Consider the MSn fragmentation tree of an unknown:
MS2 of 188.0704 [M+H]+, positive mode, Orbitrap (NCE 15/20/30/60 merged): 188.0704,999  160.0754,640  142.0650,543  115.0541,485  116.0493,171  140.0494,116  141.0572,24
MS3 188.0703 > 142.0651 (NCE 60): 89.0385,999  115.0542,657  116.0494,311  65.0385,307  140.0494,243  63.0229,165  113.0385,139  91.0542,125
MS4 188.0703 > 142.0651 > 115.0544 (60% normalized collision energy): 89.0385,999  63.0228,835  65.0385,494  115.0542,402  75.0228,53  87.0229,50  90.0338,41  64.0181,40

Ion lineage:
C11H10NO2+ -(CH2O2)-> C10H8N+ -(CHN)-> C9H7+
{"formula": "C11H9NO2", "name": "6-methylquinoline-2-carboxylic acid", "smiles": "Cc1ccc2nc(C(=O)O)ccc2c1"}
